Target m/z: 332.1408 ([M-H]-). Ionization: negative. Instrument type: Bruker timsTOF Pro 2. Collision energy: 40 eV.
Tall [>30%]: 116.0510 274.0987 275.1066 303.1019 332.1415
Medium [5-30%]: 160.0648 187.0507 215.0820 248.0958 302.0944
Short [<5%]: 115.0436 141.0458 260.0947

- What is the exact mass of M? 333.1477
- Possible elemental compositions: C13H19N9S (-1.0 ppm), C20H19N3O2 (+1.0 ppm), C17H23ClF3N (+2.9 ppm); 48 CHNOPSFCl formulas within 10 ppm
- Molecular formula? C20H19N3O2
- Formula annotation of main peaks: 303.1019 C18H13N3O2-; 274.0987 C17H12N3O-; 116.0510 C8H6N-
- Record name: N-(1-ethyl-2-oxo-1,2,3,4-tetrahydroquinolin-6-yl)-1H-indole-7-carboxamide
- Structural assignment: c1cc(C(=O)Nc2ccc3c(c2)CCC(=O)N3CC)c2[nH]ccc2c1
